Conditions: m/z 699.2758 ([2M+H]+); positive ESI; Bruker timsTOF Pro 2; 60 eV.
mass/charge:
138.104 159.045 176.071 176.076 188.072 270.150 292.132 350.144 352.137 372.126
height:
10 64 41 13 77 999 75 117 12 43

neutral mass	349.1348
formula	C18H23NO4S
fragments	270.150 C17H20NO2+, 188.072 C11H10NO2+, 176.071 C10H10NO2+, 159.045 C10H7O2+
rdbe	8
groups	amide; sulfone; benzene ring; furan
smiles	c1ccc2oc(C(=O)NCC3(S(C)(=O)=O)CCCCC3)cc2c1C
name	N-[(1-methanesulfonylcyclohexyl)methyl]-4-methyl-1-benzofuran-2-carboxamide
